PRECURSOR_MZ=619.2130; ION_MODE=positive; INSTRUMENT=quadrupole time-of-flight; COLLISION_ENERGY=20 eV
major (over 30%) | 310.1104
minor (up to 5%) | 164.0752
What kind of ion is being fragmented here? [2M+H]+. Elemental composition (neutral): C16H12FN5O. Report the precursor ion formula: C32H25F2N10O2+. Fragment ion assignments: 310.1104 C16H13FN5O+. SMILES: Cc1ccc(F)c(-n2nnnc2COc2ccccc2C#N)c1. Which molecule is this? 2-{[1-(2-fluoro-5-methylphenyl)-1H-1,2,3,4-tetrazol-5-yl]methoxy}benzonitrile.
